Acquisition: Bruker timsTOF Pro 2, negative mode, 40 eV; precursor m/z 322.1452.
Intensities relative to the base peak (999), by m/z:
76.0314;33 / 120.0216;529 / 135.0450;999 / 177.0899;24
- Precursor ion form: [M-H]-
- What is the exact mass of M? 323.1521
- Composition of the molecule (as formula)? C20H21NO3
- Annotate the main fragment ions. 135.0450 C8H7O2-; 120.0216 C7H4O2-; 76.0314 C6H4-
- Does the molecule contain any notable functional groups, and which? ester, amide, methoxy, benzene ring
- Proposed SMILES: COC(=O)c1ccc(C(=O)NC(c2ccc(C)cc2)C2CC2)cc1
